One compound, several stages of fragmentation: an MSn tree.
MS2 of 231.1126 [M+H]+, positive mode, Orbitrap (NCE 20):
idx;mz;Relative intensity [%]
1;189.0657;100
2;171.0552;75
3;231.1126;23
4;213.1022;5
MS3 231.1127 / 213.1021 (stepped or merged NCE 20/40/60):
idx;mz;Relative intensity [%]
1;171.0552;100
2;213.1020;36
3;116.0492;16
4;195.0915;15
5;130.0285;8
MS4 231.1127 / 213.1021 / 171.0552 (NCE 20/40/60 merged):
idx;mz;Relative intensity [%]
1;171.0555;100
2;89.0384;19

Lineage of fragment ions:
C13H15N2O2+, minus H2O gives C13H13N2O+, minus C3H6 gives C10H7N2O+
FORMULA	C13H14N2O2
NAME	5-phenyl-1-(propan-2-yl)-1H-pyrazole-4-carboxylic acid
SMILES	CC(C)n1ncc(C(=O)O)c1-c1ccccc1
